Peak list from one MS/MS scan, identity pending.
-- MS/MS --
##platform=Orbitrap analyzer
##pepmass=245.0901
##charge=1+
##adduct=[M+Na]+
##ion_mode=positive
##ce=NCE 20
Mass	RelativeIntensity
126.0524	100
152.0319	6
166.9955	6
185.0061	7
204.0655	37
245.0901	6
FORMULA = C11H14N2O3
NAME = 2-methyl-2-[(phenylcarbamoyl)amino]propanoic acid
SMILES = C(=O)(Nc1ccccc1)NC(C)(C)C(=O)O
